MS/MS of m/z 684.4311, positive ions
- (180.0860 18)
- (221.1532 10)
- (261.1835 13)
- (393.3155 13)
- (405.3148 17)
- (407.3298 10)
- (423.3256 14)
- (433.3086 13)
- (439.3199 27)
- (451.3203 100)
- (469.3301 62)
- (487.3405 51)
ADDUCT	[M+NH4]+
FORMULA	C36H58O11
FRAGMENTS	487.3405 C30H47O5+; 469.3301 C30H45O4+; 451.3203 C30H43O3+
CLASS	Lipids and lipid-like molecules > Prenol lipids > Terpene glycosides
NP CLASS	Terpenoids / Triterpenoids / Oleanane triterpenoids
NAME	chebuloside II
SMILES	OC1C(OC(=O)C23CCC(C)(C)CC2C2=CCC4C5(C)CC(O)C(O)C(C)(CO)C5C(O)CC4(C)C2(C)CC3)OC(CO)C(O)C1O
REPORTED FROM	Siphoneugena densiflora, Combretum quadrangulare, Terminalia macroptera, among others
INSTRUMENT	Orbitrap ID-X
COLLISION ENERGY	15% (normalized)
